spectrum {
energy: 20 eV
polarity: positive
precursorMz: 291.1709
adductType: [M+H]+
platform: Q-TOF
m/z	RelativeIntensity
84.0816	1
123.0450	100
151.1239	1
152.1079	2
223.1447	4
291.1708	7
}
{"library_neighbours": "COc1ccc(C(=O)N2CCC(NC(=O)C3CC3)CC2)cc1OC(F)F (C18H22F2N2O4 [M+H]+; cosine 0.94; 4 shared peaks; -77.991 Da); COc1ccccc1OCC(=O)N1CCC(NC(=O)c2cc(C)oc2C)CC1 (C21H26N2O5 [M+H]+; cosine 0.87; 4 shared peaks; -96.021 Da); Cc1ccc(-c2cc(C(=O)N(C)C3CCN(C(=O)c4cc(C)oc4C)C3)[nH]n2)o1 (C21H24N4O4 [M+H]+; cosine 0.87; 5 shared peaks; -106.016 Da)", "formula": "C16H22N2O3", "smiles": "Cc1cc(C(=O)NC2CCN(C(=O)C3CC3)CC2)c(C)o1"}
